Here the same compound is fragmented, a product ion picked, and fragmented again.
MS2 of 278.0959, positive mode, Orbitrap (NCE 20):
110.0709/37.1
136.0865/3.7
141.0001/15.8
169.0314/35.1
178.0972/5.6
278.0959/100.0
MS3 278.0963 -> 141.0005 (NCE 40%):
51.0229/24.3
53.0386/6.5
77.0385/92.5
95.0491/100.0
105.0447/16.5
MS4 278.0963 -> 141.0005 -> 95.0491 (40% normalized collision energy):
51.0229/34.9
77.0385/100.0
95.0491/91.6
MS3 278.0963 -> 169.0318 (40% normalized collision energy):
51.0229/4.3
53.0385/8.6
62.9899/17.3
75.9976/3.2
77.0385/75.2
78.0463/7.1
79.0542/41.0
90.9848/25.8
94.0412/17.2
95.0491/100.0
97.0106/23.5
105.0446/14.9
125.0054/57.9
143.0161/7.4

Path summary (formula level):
C13H16N3O2S+ -(C7H11N3)-> C6H5O2S+
C13H16N3O2S+ -(C5H7N3)-> C8H9O2S+
Adduct: [M+H]+
Formula: C13H15N3O2S
Smiles: C(Cn1cc(C2CC2)nn1)S(=O)(=O)c1ccccc1
